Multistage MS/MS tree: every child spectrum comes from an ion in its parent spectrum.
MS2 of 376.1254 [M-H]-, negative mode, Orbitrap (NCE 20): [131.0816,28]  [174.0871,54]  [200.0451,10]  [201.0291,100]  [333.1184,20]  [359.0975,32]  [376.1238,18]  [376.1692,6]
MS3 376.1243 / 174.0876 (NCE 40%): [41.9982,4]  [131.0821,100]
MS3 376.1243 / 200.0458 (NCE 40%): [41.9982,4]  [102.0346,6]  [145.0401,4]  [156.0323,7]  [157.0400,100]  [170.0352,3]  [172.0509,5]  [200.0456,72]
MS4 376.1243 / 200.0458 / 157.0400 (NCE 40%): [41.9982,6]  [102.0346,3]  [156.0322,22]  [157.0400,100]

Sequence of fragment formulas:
C16H18N5O6-, minus C10H6N2O3 gives C6H12N3O3-
C16H18N5O6-, minus C6H12N2O4 gives C10H6N3O2-, minus CHNO gives C9H5N2O-
Neutral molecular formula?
C16H19N5O6
Structure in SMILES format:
NC(=O)NCCCC(NC(=O)Cn1c(=O)[nH]c2ccccc2c1=O)C(=O)O
